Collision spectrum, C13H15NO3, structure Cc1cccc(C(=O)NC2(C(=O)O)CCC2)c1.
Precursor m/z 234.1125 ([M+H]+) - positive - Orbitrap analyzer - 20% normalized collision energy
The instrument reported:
  (70.0648, 15)
  (119.0488, 100)
  (188.1070, 7)
